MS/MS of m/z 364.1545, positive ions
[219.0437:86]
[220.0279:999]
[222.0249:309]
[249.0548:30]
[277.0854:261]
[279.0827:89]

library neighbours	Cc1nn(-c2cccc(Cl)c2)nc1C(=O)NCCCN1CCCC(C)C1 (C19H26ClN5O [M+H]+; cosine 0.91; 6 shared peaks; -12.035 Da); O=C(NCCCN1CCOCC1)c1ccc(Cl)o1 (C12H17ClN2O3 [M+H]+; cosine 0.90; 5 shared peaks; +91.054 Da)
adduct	[M+H]+
formula	C17H22ClN5O2
fragments	277.0854 C13H14ClN4O+, 220.0279 C10H7ClN3O+
name	2-(3-chlorophenyl)-5-methyl-N-[3-(morpholin-4-yl)propyl]-2H-1,2,3-triazole-4-carboxamide
smiles	Cc1nn(-c2cccc(Cl)c2)nc1C(=O)NCCCN1CCOCC1
instrument	Bruker timsTOF Pro 2
collision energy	40 eV
ccs	192.4
